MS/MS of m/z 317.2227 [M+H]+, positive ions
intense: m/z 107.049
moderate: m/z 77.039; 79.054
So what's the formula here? C19H28N2O2. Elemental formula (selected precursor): C19H29N2O2+. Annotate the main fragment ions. 107.049 C7H7O+, 79.054 C6H7+, 77.039 C6H5+. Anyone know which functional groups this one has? amide, secondary amine, benzene ring, piperidine. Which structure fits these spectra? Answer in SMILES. CCOc1ccc(CNC2CCN(C(=O)C3CC3)CC2C)cc1. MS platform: Bruker timsTOF Pro 2. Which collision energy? 60 eV. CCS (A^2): 180.1.
